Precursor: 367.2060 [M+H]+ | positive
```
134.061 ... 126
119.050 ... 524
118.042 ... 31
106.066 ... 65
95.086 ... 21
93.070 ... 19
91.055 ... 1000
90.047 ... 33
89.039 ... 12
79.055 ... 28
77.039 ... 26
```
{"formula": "C19H30N2O3S", "fragments": "134.061 C8H8NO+; 119.050 C8H7O+; 106.066 C7H8N+; 91.055 C7H7+; 90.047 C7H6+", "diagnostic_ions": "91.055 = benzyl/tropylium, 77.039 = phenyl", "rdbe": "6", "smiles": "c1ccc(CS(N)(=O)=O)cc1C(=O)NCC1CCC(C(C)(C)C)CC1", "instrument": "Bruker timsTOF Pro 2", "collision_energy": "60 eV", "ccs": "200.6"}
